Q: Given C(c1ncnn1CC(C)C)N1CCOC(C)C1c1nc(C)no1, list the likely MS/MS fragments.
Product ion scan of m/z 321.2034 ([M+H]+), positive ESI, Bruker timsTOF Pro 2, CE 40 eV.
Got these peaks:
MZ=196.108|INT=17;MZ=155.082|INT=7;MZ=112.076|INT=100;MZ=69.046|INT=5
